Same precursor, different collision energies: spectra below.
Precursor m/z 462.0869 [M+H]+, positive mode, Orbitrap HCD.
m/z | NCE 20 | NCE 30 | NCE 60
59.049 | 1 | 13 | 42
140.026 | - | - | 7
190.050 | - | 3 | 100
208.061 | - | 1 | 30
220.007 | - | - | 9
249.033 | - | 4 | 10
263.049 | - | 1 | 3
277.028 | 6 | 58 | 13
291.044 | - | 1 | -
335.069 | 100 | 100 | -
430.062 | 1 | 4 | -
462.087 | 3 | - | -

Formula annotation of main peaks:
335.069 C15H15N2O5S+, 277.028 C12H9N2O4S+, 59.049 C3H7O+
Determine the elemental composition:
C21H20ClN3O5S
Elucidated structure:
COCCn1c(SCC(=O)Nc2ccccc2Cl)nc2cc(C(=O)OC)ccc2c1=O
